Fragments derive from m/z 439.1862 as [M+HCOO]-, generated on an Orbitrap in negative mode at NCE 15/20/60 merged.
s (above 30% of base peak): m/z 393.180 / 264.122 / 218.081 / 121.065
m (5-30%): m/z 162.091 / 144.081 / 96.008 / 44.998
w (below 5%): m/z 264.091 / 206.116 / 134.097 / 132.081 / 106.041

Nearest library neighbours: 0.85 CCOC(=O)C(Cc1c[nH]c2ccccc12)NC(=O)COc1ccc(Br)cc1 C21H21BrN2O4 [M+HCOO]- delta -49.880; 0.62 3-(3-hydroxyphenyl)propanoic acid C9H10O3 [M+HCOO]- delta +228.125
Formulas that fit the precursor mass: C18H27ClN6O2 (-1.0 ppm), C22H29F2O2P (+1.7 ppm), C23H26N2O4 (-3.2 ppm), C14H28FN6O4P (-3.5 ppm); 45 CHNOPSFCl formulas within 5 ppm
Chemical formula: C23H26N2O4
Detected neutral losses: CH2O2 (formic acid from the adduct) to 393.180
In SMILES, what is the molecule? CCOC(=O)C(Cc1c[nH]c2ccccc12)NC(=O)COc1ccc(CC)cc1
